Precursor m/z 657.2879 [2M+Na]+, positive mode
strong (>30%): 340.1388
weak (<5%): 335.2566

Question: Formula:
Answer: C15H19N5O3
Question: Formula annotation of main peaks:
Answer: 340.1388 C15H19N5NaO3+
Question: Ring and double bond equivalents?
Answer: 9
Question: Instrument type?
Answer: Bruker timsTOF Pro 2
Question: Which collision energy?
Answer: 20 eV
Question: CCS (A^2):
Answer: 267.4
